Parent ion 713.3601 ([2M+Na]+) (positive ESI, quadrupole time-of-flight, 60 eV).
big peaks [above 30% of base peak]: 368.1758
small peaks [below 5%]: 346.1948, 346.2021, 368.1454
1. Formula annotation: C19H24FN3O2
